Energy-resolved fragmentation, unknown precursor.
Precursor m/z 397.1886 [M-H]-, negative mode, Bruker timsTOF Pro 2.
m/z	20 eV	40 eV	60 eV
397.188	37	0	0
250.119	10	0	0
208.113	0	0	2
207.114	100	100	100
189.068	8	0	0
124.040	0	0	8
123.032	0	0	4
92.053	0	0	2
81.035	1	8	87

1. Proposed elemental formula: C21H26N4O4
2. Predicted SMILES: CC(=O)Nc1ccc(CNC(=O)N2CCC(NC(=O)c3ccoc3C)CC2)cc1
